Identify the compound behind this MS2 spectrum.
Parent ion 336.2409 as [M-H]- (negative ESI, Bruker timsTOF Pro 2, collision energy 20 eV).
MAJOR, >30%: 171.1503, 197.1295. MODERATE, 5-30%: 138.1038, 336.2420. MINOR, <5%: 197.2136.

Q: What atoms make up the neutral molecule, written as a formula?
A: C17H31N5O2
Q: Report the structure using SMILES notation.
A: CCCc1cc(NC(=O)NC(C)(C)C(=O)NCC(C)(C)C)n(C)n1
